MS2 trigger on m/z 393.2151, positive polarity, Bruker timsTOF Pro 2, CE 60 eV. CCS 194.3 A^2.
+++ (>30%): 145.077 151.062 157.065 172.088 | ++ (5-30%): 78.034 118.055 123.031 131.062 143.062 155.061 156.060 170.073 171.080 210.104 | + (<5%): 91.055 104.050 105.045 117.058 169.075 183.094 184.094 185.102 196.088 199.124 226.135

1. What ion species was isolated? [M+H]+
2. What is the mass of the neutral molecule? 392.2073
3. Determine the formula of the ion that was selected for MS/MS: C20H25N8O+
4. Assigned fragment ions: 172.088 C10H10N3+; 170.073 C10H8N3+; 151.062 C6H7N4O+; 145.077 C9H9N2+; 143.062 C9H7N2+; 123.031 C4H3N4O+; 118.055 C7H6N2+; 78.034 C5H4N+
5. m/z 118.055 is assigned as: C7H6N2+
6. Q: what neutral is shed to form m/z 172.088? C10H15N5O
7. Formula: C20H24N8O
8. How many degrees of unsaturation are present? 13
9. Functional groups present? amide, pyridine, pyrazole
10. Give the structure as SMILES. CC1(C)Cc2c(cnn2-c2ccccn2)CN(C(=O)c2nc3n(n2)CCCN3)C1
